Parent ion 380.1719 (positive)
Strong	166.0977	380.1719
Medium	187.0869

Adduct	[M+H]+
Candidate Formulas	C19H29Cl2F2N (+0.3 ppm), C20H21N5O3 (+0.5 ppm), C17H27F2NO4S (+4.6 ppm); 38 CHNOPSFCl formulas within 5 ppm
Formula	C20H21N5O3
Fragments	187.0869 C11H11N2O+, 166.0977 C8H12N3O+
Smiles	c1cncc(NC(=O)Cn2nc3n(c2=O)CCCCC3)c1Oc1ccccc1
Instrument	Orbitrap ID-X
Collision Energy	NCE 20%
